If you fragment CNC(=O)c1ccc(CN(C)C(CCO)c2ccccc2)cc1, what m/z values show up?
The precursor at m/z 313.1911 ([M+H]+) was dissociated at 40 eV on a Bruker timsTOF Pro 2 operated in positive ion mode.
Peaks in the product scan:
77.039 / 4;
79.055 / 5;
91.055 / 100;
103.055 / 5;
105.034 / 2;
105.070 / 68;
117.070 / 16;
120.081 / 28;
148.076 / 54;
179.118 / 22
Ion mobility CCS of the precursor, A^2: 181.2
